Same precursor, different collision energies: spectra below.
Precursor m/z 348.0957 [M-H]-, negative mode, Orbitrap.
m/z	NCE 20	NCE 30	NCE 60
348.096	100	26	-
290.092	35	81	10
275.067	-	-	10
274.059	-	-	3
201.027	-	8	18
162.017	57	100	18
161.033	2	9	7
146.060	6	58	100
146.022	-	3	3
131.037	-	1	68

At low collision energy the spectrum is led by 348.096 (C17H13F3N3O2-); at high energy, 146.060 (C9H8NO-) takes over.
FRAGMENTS	290.092 C15H11F3N3-; 146.060 C9H8NO-; 131.037 C8H5NO-
FORMULA	C17H14F3N3O2
SMILES	Cn1ccc2c(OCC(=O)Nc3ccc(C(F)(F)F)nc3)cccc21
NAME	EiM08-38345
